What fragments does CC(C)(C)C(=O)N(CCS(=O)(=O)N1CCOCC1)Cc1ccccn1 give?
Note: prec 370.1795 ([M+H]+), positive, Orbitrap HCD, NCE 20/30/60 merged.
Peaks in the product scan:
57.070:78
110.060:15
121.076:11
135.092:9
199.054:21
283.111:100
286.122:8
370.180:40
